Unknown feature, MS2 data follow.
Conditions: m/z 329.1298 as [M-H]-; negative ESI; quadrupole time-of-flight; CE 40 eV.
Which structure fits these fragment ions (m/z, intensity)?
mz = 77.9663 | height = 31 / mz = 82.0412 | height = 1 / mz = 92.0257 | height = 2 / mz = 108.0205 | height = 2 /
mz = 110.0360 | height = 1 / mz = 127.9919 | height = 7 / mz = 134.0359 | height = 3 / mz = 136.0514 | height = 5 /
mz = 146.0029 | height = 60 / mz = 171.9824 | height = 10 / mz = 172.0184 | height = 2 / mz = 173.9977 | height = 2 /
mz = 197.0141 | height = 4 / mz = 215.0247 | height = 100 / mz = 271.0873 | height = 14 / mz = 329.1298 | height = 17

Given [M-H]-, one obtains M = 329.1298 + 1.0073 = 330.1371 Da.
10 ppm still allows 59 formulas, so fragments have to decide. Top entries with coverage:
C12H20FN6O2P +0.4 ppm, 99%
C13H22N4O4S +2.7 ppm, 100%
C11H24FN2O6P +4.5 ppm, 100%
Equal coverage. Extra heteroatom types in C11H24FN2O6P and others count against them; C13H22N4O4S stands (+2.7 ppm, RDBE 5).
Interpretation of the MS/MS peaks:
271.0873 C10H15N4O3S-, loss of C3H6O
215.0247 C6H7N4O3S-, loss of C7H14O
171.9824 C4H2N3O3S-, loss of C9H19NO
146.0029 C3H4N3O2S-, loss of C10H17NO2
136.0514 C6H6N3O-, loss of C7H15NO3S
127.9919 C3H2N3OS-, loss of C10H19NO3
77.9663 NO2S-, loss of C13H21N3O2
Candidate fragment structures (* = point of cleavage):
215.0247 *CC(*)NC(=O)c1c[nH]nc1S(N)(=O)=O
171.9824 *C(=O)c1c[nH]nc1S(N)(=O)=O
146.0029 *c1c[nH]nc1S(N)(=O)=O
77.9663 *S(N)(=O)=O
So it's c1[nH]nc(S(N)(=O)=O)c1C(=O)NC1CC(OC)C1(CC)CC, which fits C13H22N4O4S.
